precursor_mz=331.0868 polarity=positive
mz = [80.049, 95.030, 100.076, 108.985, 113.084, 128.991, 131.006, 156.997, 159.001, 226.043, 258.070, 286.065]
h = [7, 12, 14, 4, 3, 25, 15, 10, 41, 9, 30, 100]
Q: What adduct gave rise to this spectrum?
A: [M+H]+
Q: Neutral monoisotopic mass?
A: 330.0783
Q: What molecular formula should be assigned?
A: C14H16ClFN2O4
Q: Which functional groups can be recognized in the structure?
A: amide, methoxy, benzene ring, pyrrolidine, aryl fluoride, aryl chloride
Q: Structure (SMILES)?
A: COC1CC(C(N)=O)N(C(=O)COc2ccc(F)c(Cl)c2)C1
Q: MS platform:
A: Bruker timsTOF Pro 2
Q: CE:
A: 20/40/60 eV combined
Q: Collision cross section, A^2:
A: 237.5
